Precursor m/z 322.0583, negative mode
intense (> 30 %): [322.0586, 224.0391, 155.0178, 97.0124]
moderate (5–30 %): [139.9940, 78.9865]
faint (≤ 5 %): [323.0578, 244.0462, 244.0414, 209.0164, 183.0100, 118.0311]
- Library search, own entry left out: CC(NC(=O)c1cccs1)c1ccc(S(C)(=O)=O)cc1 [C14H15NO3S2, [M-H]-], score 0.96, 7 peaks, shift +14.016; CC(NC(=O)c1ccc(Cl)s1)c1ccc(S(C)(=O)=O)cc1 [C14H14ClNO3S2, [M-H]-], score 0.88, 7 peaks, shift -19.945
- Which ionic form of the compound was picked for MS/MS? [M-H]-
- Formulas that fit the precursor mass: C15H17NO3S2 (+1.8 ppm), C9H18N5O2PS2 (+5.0 ppm), C9H11F2N5O6 (-6.7 ppm); 72 CHNOPSFCl formulas within 10 ppm
- Formula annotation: C15H17NO3S2
- Annotated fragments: 224.0391 C10H10NO3S-; 155.0178 C7H7O2S-; 97.0124 C5H5S-
- Top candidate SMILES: Cc1ccc(C(=O)NC(C)c2ccc(S(C)(=O)=O)cc2)s1
- MS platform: Bruker timsTOF Pro 2
- Energy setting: 20/40/60 eV combined
- Collision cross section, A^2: 181.6
